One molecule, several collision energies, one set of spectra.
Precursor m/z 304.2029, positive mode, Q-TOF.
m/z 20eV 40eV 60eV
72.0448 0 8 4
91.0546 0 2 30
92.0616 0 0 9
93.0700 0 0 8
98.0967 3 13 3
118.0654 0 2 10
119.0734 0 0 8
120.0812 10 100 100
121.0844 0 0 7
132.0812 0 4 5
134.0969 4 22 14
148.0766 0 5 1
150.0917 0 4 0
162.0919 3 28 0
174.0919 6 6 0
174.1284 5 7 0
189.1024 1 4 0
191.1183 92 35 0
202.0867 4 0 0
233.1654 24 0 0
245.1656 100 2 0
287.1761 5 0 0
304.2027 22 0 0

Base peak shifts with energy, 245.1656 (C15H21N2O+) first, then 120.0812 (C8H10N+) at the top of the ramp.
Note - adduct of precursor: [M+H]+. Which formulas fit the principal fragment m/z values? 245.1656 C15H21N2O+; 233.1654 C14H21N2O+; 191.1183 C11H15N2O+; 162.0919 C10H12NO+; 134.0969 C9H12N+; 120.0812 C8H10N+; 98.0967 C6H12N+; 91.0546 C7H7+. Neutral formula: C17H25N3O2. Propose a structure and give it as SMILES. Cc1cccc(N(CCC(N)=O)CC(=O)N(C)CC2CC2)c1.
